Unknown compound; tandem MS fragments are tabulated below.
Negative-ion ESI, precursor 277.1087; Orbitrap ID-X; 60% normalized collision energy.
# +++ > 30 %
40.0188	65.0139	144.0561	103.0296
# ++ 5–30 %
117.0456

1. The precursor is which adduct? [M-H]-
2. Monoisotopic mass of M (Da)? 278.1168
3. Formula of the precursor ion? C16H13N4O-
4. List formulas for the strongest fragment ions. 144.0561 C8H6N3-, 65.0139 C3HN2-, 40.0188 C2H2N-
5. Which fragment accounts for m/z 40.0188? C2H2N-
6. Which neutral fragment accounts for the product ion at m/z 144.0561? C8H7NO
7. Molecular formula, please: C16H14N4O
8. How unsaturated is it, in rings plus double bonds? 12
9. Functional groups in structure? amide; benzene ring; pyridine; pyrazole
10. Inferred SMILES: O=C(NCc1ccccc1)c1cc(-c2ccncc2)n[nH]1
